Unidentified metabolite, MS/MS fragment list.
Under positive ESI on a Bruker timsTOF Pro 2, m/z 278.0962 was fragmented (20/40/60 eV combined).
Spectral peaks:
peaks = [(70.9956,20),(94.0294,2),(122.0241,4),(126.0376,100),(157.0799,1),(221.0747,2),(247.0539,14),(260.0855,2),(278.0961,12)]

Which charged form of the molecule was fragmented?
[M+H]+
Elemental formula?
C13H15N3O2S
Present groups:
amide; phenol; pyridine; thiazole
Q: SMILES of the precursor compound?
CCc1nc(CN(C)C(=O)c2cccnc2O)cs1
